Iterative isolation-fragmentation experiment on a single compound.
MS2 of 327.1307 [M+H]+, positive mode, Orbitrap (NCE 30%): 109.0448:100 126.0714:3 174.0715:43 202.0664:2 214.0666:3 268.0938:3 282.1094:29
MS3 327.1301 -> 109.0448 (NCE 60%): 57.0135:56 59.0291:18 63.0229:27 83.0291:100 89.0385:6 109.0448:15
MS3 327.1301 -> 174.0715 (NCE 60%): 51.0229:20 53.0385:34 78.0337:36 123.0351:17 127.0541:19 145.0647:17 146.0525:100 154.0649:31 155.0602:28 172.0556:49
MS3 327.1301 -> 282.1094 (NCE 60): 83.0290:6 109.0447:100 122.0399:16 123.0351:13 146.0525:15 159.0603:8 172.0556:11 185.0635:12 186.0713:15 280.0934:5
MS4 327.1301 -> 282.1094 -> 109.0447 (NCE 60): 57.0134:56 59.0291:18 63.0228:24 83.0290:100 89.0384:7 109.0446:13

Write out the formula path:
C19H17F2N2O+ -(C12H11FN2O)-> C7H6F+
C19H17F2N2O+ -(C8H8FNO)-> C11H9FN+
C19H17F2N2O+ -(CH3NO)-> C18H14F2N+ -(C11H8FN)-> C7H6F+
1. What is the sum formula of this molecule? C19H16F2N2O
2. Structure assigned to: 2-[1-(4-FLUOROPHENYL)-1H-PYRROL-2-YL]-N-[(4-FLUOROPHENYL)METHYL]ACETAMIDE
3. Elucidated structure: O=C(Cc1cccn1-c1ccc(F)cc1)NCc1ccc(F)cc1
